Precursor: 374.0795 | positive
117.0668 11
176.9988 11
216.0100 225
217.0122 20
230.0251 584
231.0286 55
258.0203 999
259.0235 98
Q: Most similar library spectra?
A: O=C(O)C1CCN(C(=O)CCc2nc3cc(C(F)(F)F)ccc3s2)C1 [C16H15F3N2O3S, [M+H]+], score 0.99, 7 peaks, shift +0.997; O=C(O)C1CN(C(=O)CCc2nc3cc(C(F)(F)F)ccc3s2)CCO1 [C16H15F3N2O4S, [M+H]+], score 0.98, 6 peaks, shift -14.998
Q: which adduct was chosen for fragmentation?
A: [M+H]+
Q: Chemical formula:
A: C15H14F3N3O3S
Q: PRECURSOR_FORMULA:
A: C15H15F3N3O3S+
Q: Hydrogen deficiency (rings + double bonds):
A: 9
Q: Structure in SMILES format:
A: NC(=O)C1(O)CN(C(=O)CCc2nc3cc(C(F)(F)F)ccc3s2)C1
Q: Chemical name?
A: 3-hydroxy-1-{3-[5-(trifluoromethyl)-1,3-benzothiazol-2-yl]propanoyl}azetidine-3-carboxamide
Q: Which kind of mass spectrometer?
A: Bruker timsTOF Pro 2
Q: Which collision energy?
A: 40 eV
